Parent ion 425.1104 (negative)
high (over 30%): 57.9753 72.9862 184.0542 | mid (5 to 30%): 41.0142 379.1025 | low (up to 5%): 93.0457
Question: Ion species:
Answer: [M+HCOO]-
Question: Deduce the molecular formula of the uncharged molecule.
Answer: C17H18F2N4O2S
Question: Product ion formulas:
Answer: 41.0142 CHN2-
Question: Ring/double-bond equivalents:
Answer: 10
Question: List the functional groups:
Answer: urea, benzene ring, aryl fluoride
Question: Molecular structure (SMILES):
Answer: O=C(Nc1nnc(C2CCOCC2)s1)NC1CC1c1c(F)cccc1F
Question: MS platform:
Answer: Orbitrap ID-X, MSn scans merged into one pseudo-MS2
Question: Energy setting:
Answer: stepped or merged NCE 20/30/40/60
